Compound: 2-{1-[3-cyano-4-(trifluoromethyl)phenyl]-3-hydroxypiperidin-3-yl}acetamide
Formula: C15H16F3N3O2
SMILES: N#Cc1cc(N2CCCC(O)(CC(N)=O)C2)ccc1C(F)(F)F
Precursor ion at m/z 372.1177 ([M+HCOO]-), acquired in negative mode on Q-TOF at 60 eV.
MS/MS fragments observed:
170.022 (100, C8H3F3N-), 150.017 (41, C8H2F2N-), 206.049 (20), 224.020 (11), 130.009 (10, C8HFN-), 185.053 (9, C11H6FN2-), 165.045 (7), 179.061 (6, C12H7N2-), 159.036 (5, C9H4FN2-), 185.032 (4, C8H4F3N2-), 158.041 (4), 151.044 (4), 180.044 (4, C12H6NO-), 204.015 (4), 205.038 (3), 126.034 (3, C9H4N-), 141.047 (2), 178.053 (2), 152.050 (2, C11H6N-)
CCS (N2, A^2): 177.8
